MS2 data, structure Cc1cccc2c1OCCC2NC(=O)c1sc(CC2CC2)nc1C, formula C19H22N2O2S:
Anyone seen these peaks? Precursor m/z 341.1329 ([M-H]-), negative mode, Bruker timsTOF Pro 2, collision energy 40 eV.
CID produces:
moz <- c(70.9965, 107.0497, 152.0531, 132.0426, 134.0614, 270.0915, 189.0375, 174.0132)
abundance <- c(100, 29, 26, 9, 3, 3, 2, 2)
